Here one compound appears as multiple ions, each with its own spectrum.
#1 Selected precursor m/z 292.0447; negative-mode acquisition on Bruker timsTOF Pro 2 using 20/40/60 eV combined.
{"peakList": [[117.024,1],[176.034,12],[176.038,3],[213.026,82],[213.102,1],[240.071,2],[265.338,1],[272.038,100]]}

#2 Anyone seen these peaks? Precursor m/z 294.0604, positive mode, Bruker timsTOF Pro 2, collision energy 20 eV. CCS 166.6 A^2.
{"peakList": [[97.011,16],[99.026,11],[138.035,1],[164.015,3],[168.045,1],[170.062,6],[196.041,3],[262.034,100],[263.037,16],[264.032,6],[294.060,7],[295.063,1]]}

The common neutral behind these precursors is 293.0520 from 292.0447 as [M-H]-, 293.0531 from 294.0604 as [M+H]+.
formula: C14H12FNO3S
fragments: from the [M-H]- precursor, 272.038 C14H10NO3S-; 213.026 C12H7NOS-; 176.034 C9H6NO3-
smiles: COC(=O)c1ccc(F)c(NC(=O)Cc2cccs2)c1
